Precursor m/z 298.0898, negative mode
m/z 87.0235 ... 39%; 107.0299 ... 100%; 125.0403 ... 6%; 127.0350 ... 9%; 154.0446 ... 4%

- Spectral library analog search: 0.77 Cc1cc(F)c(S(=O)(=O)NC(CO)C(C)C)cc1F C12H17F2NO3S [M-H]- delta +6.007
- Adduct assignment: [M-H]-
- Write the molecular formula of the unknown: C14H15F2NO4
- Label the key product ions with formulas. 127.0350 C7H5F2-; 107.0299 C7H4F-; 87.0235 C7H3-
- Unsaturation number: 7
- Structural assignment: C1C(CC(=O)O)OCCN1C(=O)c1cc(F)c(C)cc1F
- Instrument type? Bruker timsTOF Pro 2
- Which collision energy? 60 eV
- Collision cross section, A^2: 171.8
